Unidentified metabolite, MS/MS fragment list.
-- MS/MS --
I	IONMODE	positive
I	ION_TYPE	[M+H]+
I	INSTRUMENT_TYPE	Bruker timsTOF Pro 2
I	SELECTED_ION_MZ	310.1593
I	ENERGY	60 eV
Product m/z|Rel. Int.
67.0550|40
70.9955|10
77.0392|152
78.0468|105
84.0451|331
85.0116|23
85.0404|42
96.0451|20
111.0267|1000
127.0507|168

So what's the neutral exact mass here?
309.1511
How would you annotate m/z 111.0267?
C6H7S+
Anyone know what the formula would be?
C15H23N3O2S
Double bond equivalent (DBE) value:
6
Substructures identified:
lactam; urea; thiophene
Structural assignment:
Cc1ccc(CNC(=O)NC2CC(=O)N(C(C)(C)C)C2)s1
